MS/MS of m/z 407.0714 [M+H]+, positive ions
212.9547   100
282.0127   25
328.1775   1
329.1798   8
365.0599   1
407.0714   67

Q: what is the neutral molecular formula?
C17H19BrN4O3
Top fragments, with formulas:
282.0127 C12H13BrNO2+; 212.9547 C8H6BrO2+
Give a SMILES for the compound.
COc1ccc(Br)c(C(=O)N2CCC(n3cc(NC(C)=O)cn3)C2)c1
Instrument:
Orbitrap ID-X
Which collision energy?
NCE 20
